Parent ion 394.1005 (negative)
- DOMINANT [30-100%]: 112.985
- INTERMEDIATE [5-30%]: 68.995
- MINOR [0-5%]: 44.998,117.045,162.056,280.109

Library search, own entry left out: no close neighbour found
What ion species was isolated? [M+Cl]-
Formula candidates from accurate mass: C18H19ClFN5 (-0.6 ppm), C18H21N3O3S (+2.0 ppm), C16H26NO4PS (-2.6 ppm), C16H23F2N3S2 (+2.7 ppm), C17H26ClNO3S (-3.0 ppm); 41 CHNOPSFCl formulas within 5 ppm
What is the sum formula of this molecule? C18H21N3O3S
Rings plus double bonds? 10
Molecular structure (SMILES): COc1cccnc1C(=O)Nc1cccc(CN=S2(=O)CCCC2)c1
Instrument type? Orbitrap ID-X
Energy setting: NCE 20
